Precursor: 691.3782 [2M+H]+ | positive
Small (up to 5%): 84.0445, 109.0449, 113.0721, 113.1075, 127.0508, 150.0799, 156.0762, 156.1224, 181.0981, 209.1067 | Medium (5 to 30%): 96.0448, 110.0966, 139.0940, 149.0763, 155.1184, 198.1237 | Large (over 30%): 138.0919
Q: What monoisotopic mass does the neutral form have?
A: 345.1853
Q: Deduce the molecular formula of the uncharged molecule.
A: C19H24FN3O2
Q: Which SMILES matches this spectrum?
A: CC1CC1N1CC(NC(=O)NC2(c3cccc(F)c3)CCC2)CC1=O
Q: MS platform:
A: Bruker timsTOF Pro 2
Q: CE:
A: 60 eV
Q: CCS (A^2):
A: 255.7
